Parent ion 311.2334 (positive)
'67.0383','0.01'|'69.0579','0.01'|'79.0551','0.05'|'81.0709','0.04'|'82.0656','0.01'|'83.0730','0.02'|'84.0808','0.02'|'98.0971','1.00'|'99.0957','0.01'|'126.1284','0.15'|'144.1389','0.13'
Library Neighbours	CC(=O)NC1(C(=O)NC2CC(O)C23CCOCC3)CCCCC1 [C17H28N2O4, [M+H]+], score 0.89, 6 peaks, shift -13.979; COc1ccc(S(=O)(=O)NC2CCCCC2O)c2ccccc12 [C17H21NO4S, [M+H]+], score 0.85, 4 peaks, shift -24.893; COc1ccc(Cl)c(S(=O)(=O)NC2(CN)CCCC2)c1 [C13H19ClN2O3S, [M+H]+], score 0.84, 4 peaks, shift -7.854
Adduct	[M+H]+
Formula	C17H30N2O3
Fragments	144.1389 C8H18NO+, 126.1284 C8H16N+, 98.0971 C6H12N+
Smiles	CCCC1(CO)CCN(C(=O)C2(NC(C)=O)CCCCC2)C1
Instrument	Bruker timsTOF Pro 2
Collision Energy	60 eV
Ccs	176.9
